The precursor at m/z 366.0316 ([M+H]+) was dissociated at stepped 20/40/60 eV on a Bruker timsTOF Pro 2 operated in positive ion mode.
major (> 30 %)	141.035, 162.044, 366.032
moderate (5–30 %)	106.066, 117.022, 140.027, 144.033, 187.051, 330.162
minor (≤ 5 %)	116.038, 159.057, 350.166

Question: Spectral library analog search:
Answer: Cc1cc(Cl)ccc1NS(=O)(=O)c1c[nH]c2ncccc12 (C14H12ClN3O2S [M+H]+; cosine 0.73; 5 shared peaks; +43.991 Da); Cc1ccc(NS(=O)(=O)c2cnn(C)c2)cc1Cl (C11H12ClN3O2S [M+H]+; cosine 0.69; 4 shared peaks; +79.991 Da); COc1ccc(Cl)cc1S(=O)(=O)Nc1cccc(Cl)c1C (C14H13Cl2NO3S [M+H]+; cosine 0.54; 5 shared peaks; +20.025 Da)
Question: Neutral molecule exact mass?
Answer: 365.0237
Question: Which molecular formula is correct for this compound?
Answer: C15H12ClN3O4S
Question: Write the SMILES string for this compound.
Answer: c1cc(NS(=O)(=O)c2ccc3[nH]c(=O)c(=O)[nH]c3c2)cc(Cl)c1C
